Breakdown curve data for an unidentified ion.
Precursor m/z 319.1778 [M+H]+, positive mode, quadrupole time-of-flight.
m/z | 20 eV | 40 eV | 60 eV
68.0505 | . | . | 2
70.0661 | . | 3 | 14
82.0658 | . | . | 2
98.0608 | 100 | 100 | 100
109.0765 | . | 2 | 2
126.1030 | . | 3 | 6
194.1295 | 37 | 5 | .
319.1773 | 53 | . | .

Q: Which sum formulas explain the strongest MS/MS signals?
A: 194.1295 C10H16N3O+; 98.0608 C5H8NO+; 70.0661 C4H8N+
Q: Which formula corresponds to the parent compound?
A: C16H22N4O3
Q: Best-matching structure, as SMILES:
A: CN1C(=O)CCC1C(=O)N1CCC(c2noc(C3CC3)n2)CC1
Q: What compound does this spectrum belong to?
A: 5-[4-(5-cyclopropyl-1,2,4-oxadiazol-3-yl)piperidine-1-carbonyl]-1-methylpyrrolidin-2-one
